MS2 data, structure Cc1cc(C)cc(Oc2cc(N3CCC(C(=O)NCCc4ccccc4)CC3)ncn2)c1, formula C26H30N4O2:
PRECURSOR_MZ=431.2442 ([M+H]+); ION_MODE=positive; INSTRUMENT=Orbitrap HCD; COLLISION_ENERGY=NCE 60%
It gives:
82.065,"100" 84.080,"28" 105.070,"47" 112.075,"25" 134.096,"15" 151.086,"24" 199.086,"21" 228.113,"80" 282.160,"71" 310.155,"21"
